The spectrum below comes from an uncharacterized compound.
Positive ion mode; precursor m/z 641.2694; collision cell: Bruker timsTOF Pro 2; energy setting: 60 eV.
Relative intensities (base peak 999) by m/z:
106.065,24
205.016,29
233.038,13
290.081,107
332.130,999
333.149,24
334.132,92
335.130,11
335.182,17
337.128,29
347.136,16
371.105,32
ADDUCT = [2M+Na]+
FORMULA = C16H23NO3S
SMILES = CCN(C(=O)Cc1ccc(S(=O)(=O)C(C)C)cc1)C1CC1
